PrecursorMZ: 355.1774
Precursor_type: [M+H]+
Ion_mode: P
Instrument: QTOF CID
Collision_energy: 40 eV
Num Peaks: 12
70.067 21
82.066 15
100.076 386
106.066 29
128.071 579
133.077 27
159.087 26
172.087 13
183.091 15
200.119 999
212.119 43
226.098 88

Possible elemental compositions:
C17H27N2O4P (-2.0 ppm), C10H24FN8O3P (+2.3 ppm), C19H22N4O3 (+2.6 ppm), C17H32Cl2O3 (-7.7 ppm); 50 CHNOPSFCl formulas within 10 ppm
Formula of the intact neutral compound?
C19H22N4O3
Composition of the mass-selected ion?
C19H23N4O3+
Label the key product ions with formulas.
200.119 C12H14N3+, 128.071 C6H10NO2+, 100.076 C5H10NO+
Structure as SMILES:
O=C(CN1CCCC1C(=O)O)Nc1cc(C2CC2)nn1-c1ccccc1
